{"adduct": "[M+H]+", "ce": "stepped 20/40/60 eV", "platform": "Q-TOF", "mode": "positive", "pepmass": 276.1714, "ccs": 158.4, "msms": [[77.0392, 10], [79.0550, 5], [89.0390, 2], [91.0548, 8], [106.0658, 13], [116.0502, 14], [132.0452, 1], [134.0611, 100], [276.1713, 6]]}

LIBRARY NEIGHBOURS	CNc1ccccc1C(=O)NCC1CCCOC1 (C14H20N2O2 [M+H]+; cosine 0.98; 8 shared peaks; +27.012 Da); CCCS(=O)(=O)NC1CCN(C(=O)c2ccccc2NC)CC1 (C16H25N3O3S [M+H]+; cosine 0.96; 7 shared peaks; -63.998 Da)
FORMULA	C15H21N3O2
DIAGNOSTIC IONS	77.0392 = phenyl
RDBE	7
SMILES	CCC(=O)N1CCC(NC(=O)c2ccccc2NC)C1
